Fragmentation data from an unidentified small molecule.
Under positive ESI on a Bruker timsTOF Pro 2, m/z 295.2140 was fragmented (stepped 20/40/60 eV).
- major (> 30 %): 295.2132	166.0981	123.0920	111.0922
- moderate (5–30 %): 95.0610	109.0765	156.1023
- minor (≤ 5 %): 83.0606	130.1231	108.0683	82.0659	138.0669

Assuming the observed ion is [M+H]+, M is 295.2140 - 1.0073 = 294.2067 Da.
Formula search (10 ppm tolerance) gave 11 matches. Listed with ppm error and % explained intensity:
C8H26N10S +1.6 ppm, 26%
C15H26N4O2 +3.9 ppm, 100%
C10H27ClN8 +6.8 ppm, 38%
C20H26N2 -9.8 ppm, 58%
The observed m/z 166.0981 matches C8H12N3O+, which is contained in C15H26N4O2 and absent from C20H26N2.
Looks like C15H26N4O2 is the answer: fragments fit, +3.9 ppm, RDBE 5.
The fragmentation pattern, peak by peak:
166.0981 C8H12N3O+, loss of C7H15NO
156.1023 C8H14NO2+, loss of C7H13N3
123.0920 C7H11N2+, loss of C8H16N2O2
111.0922 C6H11N2+, loss of C9H16N2O2
109.0765 C6H9N2+, loss of C9H18N2O2
95.0610 C5H7N2+, loss of C10H20N2O2
Interpreted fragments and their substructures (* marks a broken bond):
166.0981 *C(=O)NCc1cn(C)nc1CC
156.1023 *C(=O)N1CCOC(C)(CC)C1
123.0920 *Cc1cn(C)nc1CC
111.0922 *c1cn(C)nc1CC
These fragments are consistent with 2-ethyl-N-[(3-ethyl-1-methyl-1H-pyrazol-4-yl)methyl]-2-methylmorpholine-4-carboxamide, C15H26N4O2 (CCc1nn(C)cc1CNC(=O)N1CCOC(C)(CC)C1).
